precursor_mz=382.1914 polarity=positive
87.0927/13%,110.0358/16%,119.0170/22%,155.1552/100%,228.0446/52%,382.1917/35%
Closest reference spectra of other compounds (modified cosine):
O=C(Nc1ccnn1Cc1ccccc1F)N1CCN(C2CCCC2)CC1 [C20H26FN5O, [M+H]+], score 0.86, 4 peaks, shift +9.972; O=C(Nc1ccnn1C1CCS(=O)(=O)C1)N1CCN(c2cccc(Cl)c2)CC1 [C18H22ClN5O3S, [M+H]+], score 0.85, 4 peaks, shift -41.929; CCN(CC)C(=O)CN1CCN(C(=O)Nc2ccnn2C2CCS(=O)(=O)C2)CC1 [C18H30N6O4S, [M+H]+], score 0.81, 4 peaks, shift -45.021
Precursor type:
[M+H]+
Which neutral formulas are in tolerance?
C17H27N5O3S (+1.7 ppm), C11H27ClF3N7O2 (-6.7 ppm), C12H25F2N9OS (-7.8 ppm); 61 CHNOPSFCl formulas within 10 ppm
Q: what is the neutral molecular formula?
C17H27N5O3S
Which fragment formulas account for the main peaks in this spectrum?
155.1552 C9H19N2+; 119.0170 C4H7O2S+; 110.0358 C4H4N3O+; 87.0927 C4H11N2+
Unsaturation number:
7
In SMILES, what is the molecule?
O=C(Nc1ccnn1C1CCS(=O)(=O)C1)N1CCN(C2CCCC2)CC1
Can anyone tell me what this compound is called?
4-cyclopentyl-N-[1-(1,1-dioxo-1lambda6-thiolan-3-yl)-1H-pyrazol-5-yl]piperazine-1-carboxamide
Instrument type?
Bruker timsTOF Pro 2
Energy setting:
stepped 20/40/60 eV
CCS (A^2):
184.0
